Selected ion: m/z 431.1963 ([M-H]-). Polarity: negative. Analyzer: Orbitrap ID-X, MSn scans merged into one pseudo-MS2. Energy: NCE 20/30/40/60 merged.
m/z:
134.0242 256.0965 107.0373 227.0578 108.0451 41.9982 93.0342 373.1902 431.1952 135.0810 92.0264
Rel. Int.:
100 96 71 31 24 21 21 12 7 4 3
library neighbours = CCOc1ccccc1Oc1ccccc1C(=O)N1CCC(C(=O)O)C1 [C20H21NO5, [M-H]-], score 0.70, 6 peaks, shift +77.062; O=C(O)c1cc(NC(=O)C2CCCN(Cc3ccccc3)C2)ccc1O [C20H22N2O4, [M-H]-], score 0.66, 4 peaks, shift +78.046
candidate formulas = C12H33N8O5PS (+0.8 ppm), C26H28N2O4 (-3.1 ppm), C15H34Cl2N6O4 (+4.0 ppm); 70 CHNOPSFCl formulas within 5 ppm
formula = C26H28N2O4
fragments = 256.0965 C15H14NO3-, 134.0242 C7H4NO2-, 107.0373 C6H5NO-
smiles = CCOc1ccccc1NC(=O)c1ccc(OCC(=O)Nc2ccccc2C(C)C)cc1
